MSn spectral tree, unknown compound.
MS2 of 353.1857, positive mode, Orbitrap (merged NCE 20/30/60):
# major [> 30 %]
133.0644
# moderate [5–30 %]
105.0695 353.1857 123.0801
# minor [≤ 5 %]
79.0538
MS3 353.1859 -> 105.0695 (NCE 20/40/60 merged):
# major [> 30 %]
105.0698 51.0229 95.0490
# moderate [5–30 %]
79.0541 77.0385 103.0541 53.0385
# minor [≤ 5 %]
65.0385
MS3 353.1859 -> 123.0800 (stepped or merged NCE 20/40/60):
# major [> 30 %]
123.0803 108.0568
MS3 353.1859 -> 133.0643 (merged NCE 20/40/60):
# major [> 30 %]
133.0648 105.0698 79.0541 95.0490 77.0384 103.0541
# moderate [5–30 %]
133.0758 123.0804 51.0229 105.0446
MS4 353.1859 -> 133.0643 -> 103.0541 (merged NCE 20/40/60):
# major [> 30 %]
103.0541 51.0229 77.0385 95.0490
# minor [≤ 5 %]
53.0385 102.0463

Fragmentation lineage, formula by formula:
C21H25N2O3+ -(C13H16N2O3)-> C8H9+
C21H25N2O3+ -(C12H16N2O2)-> C9H9O+ -(CH2O)-> C8H7+
1. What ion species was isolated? [M+H]+
2. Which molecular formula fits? C21H24N2O3
3. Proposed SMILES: C1C(=O)N(c2ccc(OC)cc2)CC1CNC(=O)c1ccc(C)c(C)c1
